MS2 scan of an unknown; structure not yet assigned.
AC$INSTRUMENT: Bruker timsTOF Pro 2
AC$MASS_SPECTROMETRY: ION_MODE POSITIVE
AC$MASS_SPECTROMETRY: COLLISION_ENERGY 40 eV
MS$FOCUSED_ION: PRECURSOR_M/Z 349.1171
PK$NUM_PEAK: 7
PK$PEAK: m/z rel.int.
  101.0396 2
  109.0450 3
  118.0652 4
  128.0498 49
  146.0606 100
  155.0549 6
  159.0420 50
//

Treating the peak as [M+H]+ leaves a neutral of 349.1171 - 1.0073 = 348.1098 Da.
Accurate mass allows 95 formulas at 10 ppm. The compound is C18H15F3N2O2 (+3.6 ppm, 11 rings plus double bonds).
Can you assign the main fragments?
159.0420 C8H6F3+, loss of C10H10N2O2
146.0606 C9H8NO+, loss of C9H8F3NO
128.0498 C9H6N+, loss of C9H10F3NO2
118.0652 C8H8N+, loss of C10H8F3NO2
Fragment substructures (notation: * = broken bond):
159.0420 *Cc1ccc(C(F)(F)F)cc1
146.0606 *C1CC(=O)Nc2ccccc21
The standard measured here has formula C18H15F3N2O2 and structure O=C1CC(C(=O)NCc2ccc(C(F)(F)F)cc2)c2ccccc2N1.
